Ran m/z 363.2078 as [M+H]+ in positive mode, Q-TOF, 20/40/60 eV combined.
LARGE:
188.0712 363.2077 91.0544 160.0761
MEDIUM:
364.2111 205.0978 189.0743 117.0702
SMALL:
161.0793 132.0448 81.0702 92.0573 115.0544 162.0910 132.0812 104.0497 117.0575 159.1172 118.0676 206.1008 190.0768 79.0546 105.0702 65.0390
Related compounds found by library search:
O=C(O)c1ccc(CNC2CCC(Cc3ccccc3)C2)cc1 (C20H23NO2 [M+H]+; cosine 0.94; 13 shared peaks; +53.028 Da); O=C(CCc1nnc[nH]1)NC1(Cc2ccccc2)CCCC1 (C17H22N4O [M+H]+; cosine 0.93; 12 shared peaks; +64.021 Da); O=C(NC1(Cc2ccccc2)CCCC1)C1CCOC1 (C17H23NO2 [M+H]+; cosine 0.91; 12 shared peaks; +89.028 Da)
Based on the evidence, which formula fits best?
C23H26N2O2
Formula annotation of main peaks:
205.0978 C11H13N2O2+, 188.0712 C11H10NO2+, 160.0761 C10H10NO+, 132.0448 C8H6NO+, 117.0702 C9H9+, 115.0544 C9H7+, 91.0544 C7H7+, 81.0702 C6H9+
Write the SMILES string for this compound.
O=C(NCC1(c2ccccc2)CCCC1)c1cccc(N2CCCC2=O)c1
